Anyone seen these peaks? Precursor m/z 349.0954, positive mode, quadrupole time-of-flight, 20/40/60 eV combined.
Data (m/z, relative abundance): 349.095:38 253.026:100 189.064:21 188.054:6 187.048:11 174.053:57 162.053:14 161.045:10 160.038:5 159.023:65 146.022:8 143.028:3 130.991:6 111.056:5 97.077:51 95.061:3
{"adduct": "[M+H]+", "neutral_mass": "348.0868", "precursor_ion": "C13H16F3N4O2S+", "formula": "C13H15F3N4O2S", "rdbe": "7", "groups": "sulfonamide; pyridine; pyrazole; trifluoromethyl", "smiles": "c1c(S(=O)(=O)NCCc2ccc(C(F)(F)F)cn2)cnn1CC"}
